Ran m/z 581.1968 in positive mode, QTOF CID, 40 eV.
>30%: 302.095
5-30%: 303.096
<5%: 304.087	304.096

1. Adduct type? [2M+Na]+
2. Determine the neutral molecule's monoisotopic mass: 279.1041
3. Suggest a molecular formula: C13H17N3O2S
4. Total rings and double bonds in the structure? 7
